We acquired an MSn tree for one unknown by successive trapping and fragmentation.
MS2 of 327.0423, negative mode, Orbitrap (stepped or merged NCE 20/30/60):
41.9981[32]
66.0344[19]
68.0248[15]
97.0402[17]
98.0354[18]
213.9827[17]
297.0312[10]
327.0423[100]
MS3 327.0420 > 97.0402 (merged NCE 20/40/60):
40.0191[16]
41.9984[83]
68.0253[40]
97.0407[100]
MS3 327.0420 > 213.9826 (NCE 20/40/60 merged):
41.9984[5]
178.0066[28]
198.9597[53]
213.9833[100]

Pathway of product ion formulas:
C13H13Cl2N4O2- -(C9H8Cl2N2O)-> C4H5N2O-
C13H13Cl2N4O2- -(C4H7N3O)-> C9H6Cl2NO-
ADDUCT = [M-H]-
FORMULA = C13H14Cl2N4O2
SMILES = CC(NC(=O)Cn1cc(CO)nn1)c1ccc(Cl)cc1Cl
